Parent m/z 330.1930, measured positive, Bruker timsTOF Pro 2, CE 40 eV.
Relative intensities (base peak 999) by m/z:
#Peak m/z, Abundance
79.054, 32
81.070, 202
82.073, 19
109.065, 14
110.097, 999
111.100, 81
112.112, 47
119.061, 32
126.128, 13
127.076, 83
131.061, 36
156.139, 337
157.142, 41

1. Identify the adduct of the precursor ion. [M+H]+
2. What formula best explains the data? C17H23N5O2
3. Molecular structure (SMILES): CCOC(=O)C1(NCc2nnnn2-c2ccccc2)CCCCC1
4. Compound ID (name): ethyl 1-{[(1-phenyl-1H-1,2,3,4-tetrazol-5-yl)methyl]amino}cyclohexane-1-carboxylate
